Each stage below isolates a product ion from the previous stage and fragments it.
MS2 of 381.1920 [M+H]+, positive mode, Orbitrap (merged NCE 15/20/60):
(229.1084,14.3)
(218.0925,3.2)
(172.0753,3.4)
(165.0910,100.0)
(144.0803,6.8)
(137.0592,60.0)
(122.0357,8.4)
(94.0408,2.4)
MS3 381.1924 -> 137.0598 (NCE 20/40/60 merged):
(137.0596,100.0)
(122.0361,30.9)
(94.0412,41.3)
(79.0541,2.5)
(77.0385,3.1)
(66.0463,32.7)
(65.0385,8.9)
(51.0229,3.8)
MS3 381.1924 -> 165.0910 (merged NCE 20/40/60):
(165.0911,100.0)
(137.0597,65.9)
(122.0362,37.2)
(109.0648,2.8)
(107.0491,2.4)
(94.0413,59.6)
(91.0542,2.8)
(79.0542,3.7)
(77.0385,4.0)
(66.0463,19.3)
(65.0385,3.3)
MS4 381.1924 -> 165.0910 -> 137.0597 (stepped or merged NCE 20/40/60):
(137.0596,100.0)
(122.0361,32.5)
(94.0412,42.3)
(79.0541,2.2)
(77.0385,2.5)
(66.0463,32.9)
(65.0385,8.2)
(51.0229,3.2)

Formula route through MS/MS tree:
C21H25N4O3+ -(C13H16N4O)-> C8H9O2+
C21H25N4O3+ -(C11H12N4O)-> C10H13O2+ -(C2H4)-> C8H9O2+
FORMULA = C21H24N4O3
SMILES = n1nc(C(=O)NCc2ccc(OC)c(OCC)c2)cn1-c1ccc(C)c(C)c1
